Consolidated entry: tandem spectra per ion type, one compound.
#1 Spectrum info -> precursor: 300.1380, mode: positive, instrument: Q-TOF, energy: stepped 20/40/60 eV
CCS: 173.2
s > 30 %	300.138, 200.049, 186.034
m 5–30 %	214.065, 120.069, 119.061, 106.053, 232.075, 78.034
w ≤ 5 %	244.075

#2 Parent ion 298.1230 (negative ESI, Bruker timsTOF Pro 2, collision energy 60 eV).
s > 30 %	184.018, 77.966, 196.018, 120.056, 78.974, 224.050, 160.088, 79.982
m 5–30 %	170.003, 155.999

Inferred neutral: 299.1307 from 300.1380 as [M+H]+; 299.1303 from 298.1230 as [M-H]-
{"formula": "C13H21N3O3S", "fragments": "from the [M+H]+ precursor, 214.065 C8H12N3O2S+; 200.049 C7H10N3O2S+; 186.034 C6H8N3O2S+; 120.069 C7H8N2+; 119.061 C7H7N2+", "smiles": "CC(C)C1CN(c2ccc(S(N)(=O)=O)cn2)CCCO1"}
